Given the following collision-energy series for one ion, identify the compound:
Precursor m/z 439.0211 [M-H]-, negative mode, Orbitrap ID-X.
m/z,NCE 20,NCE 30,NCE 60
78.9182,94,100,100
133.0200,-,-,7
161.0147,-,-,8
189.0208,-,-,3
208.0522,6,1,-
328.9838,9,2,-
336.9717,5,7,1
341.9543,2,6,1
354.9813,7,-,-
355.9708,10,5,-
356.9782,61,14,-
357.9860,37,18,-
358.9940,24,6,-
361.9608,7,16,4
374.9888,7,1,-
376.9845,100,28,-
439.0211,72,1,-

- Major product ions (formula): 376.9845 C15H8BrF2N4O-; 358.9940 C15H9BrFN4O-; 356.9782 C15H7BrFN4O-
- Candidate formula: C17H15BrF2N4O3
- Structure, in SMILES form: c12ncn(C)c1cc(C(=O)NOCCO)c(Nc1ccc(Br)cc1F)c2F
- Annotated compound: Binimetinib
